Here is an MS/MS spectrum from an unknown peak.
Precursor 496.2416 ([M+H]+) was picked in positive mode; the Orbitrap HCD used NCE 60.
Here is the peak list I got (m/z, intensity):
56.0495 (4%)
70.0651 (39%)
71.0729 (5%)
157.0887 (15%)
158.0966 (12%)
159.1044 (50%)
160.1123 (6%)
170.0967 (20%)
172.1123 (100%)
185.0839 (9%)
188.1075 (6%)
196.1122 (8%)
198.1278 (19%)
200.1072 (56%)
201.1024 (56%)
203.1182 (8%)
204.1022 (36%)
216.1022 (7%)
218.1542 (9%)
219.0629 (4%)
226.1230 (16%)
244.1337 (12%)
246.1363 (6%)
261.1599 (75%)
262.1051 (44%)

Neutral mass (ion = [M+H]+): 496.2416 - 1.0073 = 495.2343 Da.
Of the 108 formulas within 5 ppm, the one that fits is C25H32F3N3O4 (-0.3 ppm, RDBE 10).
Diagnostic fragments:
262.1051 C12H15F3NO2+, loss of C13H18N2O2
261.1599 C15H21N2O2+, loss of C10H12F3NO2
204.1022 C12H14NO2+, loss of C13H19F3N2O2
201.1024 C12H13N2O+, loss of C13H20F3NO3
200.1072 C13H14NO+, loss of C12H19F3N2O3
172.1123 C12H14N+, loss of C13H19F3N2O4
170.0967 C12H12N+, loss of C13H21F3N2O4
159.1044 C11H13N+, loss of C14H20F3N2O4
70.0651 C4H8N+, loss of C21H25F3N2O4
Cleaved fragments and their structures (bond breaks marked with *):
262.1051 *C(C)NCCOc1ccccc1OCC(F)(F)F
261.1599 *C(C)Cc1cc2c(c(C(N)=O)c1)N(CCCO)CC2
204.1022 *C(=O)c1cc(*)cc2c1N(CCCO)CC2
The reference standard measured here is Silodosin, C25H32F3N3O4, CC(Cc1cc2c(c(C(N)=O)c1)N(CCCO)CC2)NCCOc1ccccc1OCC(F)(F)F.
